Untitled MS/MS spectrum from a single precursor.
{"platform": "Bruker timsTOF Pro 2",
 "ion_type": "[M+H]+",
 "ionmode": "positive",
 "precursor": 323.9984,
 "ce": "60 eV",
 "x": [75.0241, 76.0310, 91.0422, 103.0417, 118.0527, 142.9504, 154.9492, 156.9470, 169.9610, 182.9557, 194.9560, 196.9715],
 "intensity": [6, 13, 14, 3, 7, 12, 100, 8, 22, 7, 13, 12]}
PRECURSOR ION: C12H11BrN3O3+
FRAGMENTS: 196.9715 C7H6BrN2+, 194.9560 C7H4BrN2+, 154.9492 C6H4Br+, 118.0527 C7H6N2+, 76.0310 C6H4+
FORMULA: C12H10BrN3O3
GROUPS: carbamate, benzene ring, aryl bromide
SMILES: O=C1NC(c2nc(-c3ccc(Br)cc3)no2)CCO1
